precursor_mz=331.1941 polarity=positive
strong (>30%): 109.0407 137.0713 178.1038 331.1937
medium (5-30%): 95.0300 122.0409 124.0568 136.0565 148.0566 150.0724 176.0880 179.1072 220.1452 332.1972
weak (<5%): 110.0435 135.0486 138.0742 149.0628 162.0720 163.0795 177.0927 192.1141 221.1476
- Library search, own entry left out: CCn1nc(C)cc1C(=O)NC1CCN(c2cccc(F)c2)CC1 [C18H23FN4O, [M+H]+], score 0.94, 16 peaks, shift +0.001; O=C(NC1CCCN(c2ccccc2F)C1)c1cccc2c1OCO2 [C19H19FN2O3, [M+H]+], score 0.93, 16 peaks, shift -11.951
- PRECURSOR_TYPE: [M+H]+
- Formulas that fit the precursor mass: C18H23FN4O (+3.7 ppm), C8H21F3N10O (+4.9 ppm), C17H31ClN2S (-8.6 ppm); 28 CHNOPSFCl formulas within 10 ppm
- From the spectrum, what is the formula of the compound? C18H23FN4O
- Annotated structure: CCn1nc(C)cc1C(=O)NC1CCCN(c2cccc(F)c2)C1
- Instrument: Bruker timsTOF Pro 2
- Energy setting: 20/40/60 eV combined
- Collision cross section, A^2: 190.3
